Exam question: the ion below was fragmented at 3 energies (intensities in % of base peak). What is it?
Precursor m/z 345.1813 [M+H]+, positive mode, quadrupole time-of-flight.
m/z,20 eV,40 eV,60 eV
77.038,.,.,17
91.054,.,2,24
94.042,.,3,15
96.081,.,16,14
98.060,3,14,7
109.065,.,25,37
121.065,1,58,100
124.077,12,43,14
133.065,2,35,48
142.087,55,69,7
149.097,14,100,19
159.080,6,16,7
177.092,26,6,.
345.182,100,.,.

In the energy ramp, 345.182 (C19H25N2O4+) starts as the base peak and 121.065 (C8H9O+) ends as it.
fragments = 177.092 C11H13O2+; 159.080 C11H11O+; 149.097 C10H13O+; 142.087 C7H12NO2+; 133.065 C9H9O+; 124.077 C7H10NO+; 121.065 C8H9O+; 109.065 C7H9O+
formula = C19H24N2O4
smiles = COc1ccc(C2(C(=O)N3CC(N4CCCC4=O)C3)CC(O)C2)cc1
